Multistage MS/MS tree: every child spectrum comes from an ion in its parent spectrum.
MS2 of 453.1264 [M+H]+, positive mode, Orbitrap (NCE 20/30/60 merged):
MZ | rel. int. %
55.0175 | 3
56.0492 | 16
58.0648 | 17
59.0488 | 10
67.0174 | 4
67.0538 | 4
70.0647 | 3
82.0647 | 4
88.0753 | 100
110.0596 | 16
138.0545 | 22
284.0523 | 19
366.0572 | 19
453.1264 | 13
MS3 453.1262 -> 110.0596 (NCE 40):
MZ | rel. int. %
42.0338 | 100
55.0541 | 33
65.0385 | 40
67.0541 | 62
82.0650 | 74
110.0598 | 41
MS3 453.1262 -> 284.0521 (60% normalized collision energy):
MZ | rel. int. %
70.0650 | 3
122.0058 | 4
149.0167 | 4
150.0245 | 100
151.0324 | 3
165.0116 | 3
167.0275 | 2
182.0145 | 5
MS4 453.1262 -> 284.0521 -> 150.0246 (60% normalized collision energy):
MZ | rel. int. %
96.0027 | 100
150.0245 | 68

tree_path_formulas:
C19H25N4O5S2+ -(C13H17N3O4S2)-> C6H8NO+
C19H25N4O5S2+ -(C8H11NO3)-> C11H14N3O2S2+ -(C4H8NO2S)-> C7H6N2S+
1. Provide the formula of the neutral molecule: C19H24N4O5S2
2. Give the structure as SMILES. COCCN1CC(C(=O)Nc2nc3ccc(S(=O)(=O)N4CCCC4)cc3s2)CC1=O
